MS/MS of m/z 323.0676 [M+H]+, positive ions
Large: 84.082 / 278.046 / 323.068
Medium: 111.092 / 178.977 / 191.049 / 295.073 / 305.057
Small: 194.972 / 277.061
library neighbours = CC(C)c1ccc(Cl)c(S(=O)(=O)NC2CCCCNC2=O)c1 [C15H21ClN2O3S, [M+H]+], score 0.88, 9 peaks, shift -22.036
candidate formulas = C12H13F3N2O3S (+1.3 ppm), C10H12F6N2OS (+8.9 ppm), C10H7FN8O4 (+9.0 ppm); 95 CHNOPSFCl formulas within 10 ppm
formula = C12H13F3N2O3S
fragments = 305.057 C12H12F3N2O2S+; 295.073 C11H14F3N2O2S+; 278.046 C11H11F3NO2S+; 191.049 C6H11N2O3S+; 178.977 C6H2F3OS+; 111.092 C6H11N2+; 84.082 C5H10N+
rdbe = 6
smiles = O=C1NCCCCC1NS(=O)(=O)c1ccc(F)c(F)c1F
instrument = Bruker timsTOF Pro 2
collision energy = 20 eV
ccs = 163.5
